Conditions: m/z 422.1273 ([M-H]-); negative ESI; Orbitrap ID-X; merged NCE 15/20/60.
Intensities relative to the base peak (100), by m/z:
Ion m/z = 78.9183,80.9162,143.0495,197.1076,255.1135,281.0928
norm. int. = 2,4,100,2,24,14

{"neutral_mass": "423.1350", "formula": "C23H22ClN3O3", "precursor_ion": "C23H21ClN3O3-", "fragments": "281.0928 C16H13N2O3-; 255.1135 C15H15N2O2-", "smiles": "CC(CC(=O)Nc1cccc(Cl)c1C)=NNC(=O)COc1ccc2ccccc2c1"}
